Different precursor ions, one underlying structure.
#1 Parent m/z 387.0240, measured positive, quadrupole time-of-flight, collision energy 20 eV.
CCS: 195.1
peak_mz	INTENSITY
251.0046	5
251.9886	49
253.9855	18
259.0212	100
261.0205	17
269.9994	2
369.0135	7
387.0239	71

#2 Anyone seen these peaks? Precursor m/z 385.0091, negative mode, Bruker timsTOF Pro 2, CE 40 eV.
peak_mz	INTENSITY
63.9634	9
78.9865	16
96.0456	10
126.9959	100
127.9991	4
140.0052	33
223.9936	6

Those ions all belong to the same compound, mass 386.0167 from 387.0240 as [M+H]+, 386.0164 from 385.0091 as [M-H]-.
{"formula": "C15H15ClN2O4S2", "fragments": "from the [M-H]- precursor, 140.0052 C5H4N2OS-; 126.9959 C6H4ClO-; 96.0456 C5H6NO-; 78.9865 CH3O2S-; 63.9634 O2S-", "smiles": "O=C(NC1CCS(=O)(=O)C1)c1csc(COc2ccc(Cl)cc2)n1"}
